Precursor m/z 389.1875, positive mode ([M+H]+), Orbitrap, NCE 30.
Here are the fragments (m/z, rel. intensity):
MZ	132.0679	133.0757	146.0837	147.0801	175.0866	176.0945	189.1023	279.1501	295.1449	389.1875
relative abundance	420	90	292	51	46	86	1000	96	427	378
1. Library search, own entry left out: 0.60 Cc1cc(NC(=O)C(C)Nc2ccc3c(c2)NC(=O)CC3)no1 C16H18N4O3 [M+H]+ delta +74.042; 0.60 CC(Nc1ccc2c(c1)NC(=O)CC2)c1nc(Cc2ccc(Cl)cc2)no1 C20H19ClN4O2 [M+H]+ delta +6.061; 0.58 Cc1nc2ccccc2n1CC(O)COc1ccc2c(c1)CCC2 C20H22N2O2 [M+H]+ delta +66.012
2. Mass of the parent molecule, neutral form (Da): 388.1787
3. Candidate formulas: C15H33ClN2O5S (+0.9 ppm), C17H30ClN4O2P (+1.9 ppm), C24H24N2O3 (+3.9 ppm), C16H25F5N2O3 (+4.4 ppm), C15H34FN2O2PS2 (+4.9 ppm); 47 CHNOPSFCl formulas within 5 ppm
4. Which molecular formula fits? C24H24N2O3
5. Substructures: alcohol, benzene ring, imidazole
6. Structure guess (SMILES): c1(COc2ccccc2)nc2ccccc2n1CC(O)COc1ccc(C)cc1
